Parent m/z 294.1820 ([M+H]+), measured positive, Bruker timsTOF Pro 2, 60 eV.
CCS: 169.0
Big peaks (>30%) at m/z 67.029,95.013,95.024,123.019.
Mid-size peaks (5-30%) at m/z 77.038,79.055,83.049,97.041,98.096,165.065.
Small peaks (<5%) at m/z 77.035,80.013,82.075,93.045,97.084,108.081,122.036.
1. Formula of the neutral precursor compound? C15H23N3O3
2. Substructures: amide
3. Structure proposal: CCCn1nc(C(=O)N(CC)CC2CCOC2)ccc1=O
